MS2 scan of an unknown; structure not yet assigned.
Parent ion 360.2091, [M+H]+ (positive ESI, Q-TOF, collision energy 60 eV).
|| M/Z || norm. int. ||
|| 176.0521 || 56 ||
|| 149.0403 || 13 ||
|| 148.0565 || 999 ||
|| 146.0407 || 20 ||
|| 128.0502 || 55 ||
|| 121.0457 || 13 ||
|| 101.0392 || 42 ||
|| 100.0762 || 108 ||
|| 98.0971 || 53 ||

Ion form [M+H]+; neutral M computed as 360.2091 - 1.0073 = 359.2018.
formula_candidates=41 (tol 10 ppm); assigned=C20H26FN3O2; error=+2.6 ppm; rdbe=9
Peak-by-peak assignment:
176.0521 C10H7FNO+, loss of C10H20N2O
148.0565 C9H7FN+, loss of C11H20N2O2
100.0762 C5H10NO+, loss of C15H17FN2O; methylene-morpholinium
98.0971 C6H12N+, loss of C14H15FN2O2
Give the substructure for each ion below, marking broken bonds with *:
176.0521 *C(=O)Cc1c[nH]c2cc(F)ccc12
148.0565 *Cc1c[nH]c2cc(F)ccc12
100.0762 *CN1CCOCC1
98.0971 *CC1CCCN(*)C1
The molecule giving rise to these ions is O=C(Cc1c[nH]c2cc(F)ccc12)N1CCCC(CN2CCOCC2)C1 (C20H26FN3O2).
